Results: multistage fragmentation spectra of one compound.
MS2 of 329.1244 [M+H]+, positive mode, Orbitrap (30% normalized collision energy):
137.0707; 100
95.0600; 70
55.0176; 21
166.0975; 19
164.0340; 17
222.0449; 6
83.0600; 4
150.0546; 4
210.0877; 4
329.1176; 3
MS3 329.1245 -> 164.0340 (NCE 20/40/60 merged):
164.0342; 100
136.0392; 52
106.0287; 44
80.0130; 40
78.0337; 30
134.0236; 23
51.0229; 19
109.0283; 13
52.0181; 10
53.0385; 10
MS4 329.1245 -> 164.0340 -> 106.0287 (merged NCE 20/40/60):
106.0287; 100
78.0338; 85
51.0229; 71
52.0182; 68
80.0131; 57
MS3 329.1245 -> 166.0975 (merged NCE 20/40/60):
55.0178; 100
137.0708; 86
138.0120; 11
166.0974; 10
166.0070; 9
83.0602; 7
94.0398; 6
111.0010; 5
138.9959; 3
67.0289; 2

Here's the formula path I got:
C16H17N4O4+ -(C8H11N3O)-> C8H6NO3+ -(C2H2O2)-> C6H4NO+
C16H17N4O4+ -(C8H5NO3)-> C8H12N3O+
formula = C16H16N4O4
smiles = O=C(Nc1ccc2c(c1)OCO2)N1CC(c2nc(C3CC3)no2)C1
